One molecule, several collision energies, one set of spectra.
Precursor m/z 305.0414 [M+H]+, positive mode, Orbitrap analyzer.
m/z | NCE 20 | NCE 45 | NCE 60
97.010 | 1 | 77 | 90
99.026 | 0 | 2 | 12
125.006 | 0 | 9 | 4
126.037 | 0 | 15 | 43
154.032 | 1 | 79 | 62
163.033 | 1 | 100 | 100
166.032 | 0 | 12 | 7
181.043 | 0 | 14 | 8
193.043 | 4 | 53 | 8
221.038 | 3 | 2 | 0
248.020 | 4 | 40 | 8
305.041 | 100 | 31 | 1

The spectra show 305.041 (C14H13N2O2S2+) as the strongest signal at low energy, with 163.033 (C8H7N2S+) taking its place at high energy.
FRAGMENTS: 193.043 C9H9N2OS+; 181.043 C8H9N2OS+; 163.033 C8H7N2S+; 99.026 C5H7S+; 97.010 C5H5S+
FORMULA: C14H12N2O2S2
SMILES: Cc1sc2ncn(CC(=O)c3cccs3)c(=O)c2c1C
